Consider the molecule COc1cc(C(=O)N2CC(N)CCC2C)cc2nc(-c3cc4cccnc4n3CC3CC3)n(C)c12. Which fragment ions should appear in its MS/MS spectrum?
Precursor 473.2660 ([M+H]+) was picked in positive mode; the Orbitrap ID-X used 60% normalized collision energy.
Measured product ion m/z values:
MZ:55.0543, abundance:295
MZ:162.0789, abundance:704
MZ:169.0764, abundance:368
MZ:170.0842, abundance:1000
MZ:171.0921, abundance:159
MZ:188.0947, abundance:300
MZ:247.0981, abundance:412
MZ:276.1012, abundance:152
MZ:277.1093, abundance:175
MZ:289.1089, abundance:124
MZ:295.1195, abundance:282
MZ:302.1169, abundance:649
MZ:305.1040, abundance:830
MZ:316.1322, abundance:138
MZ:334.1071, abundance:138
MZ:359.1503, abundance:655
